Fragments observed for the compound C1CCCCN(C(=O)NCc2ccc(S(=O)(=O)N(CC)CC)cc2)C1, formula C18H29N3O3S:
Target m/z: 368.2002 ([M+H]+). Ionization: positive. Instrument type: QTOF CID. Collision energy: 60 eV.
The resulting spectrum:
data = [(83.086, 6), (89.039, 2), (91.054, 15), (92.017, 6), (98.097, 12), (100.112, 20), (106.065, 9), (118.065, 54), (120.049, 3), (126.092, 13), (134.097, 20), (146.097, 11), (147.105, 38), (162.128, 100)]
CCS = 197.0
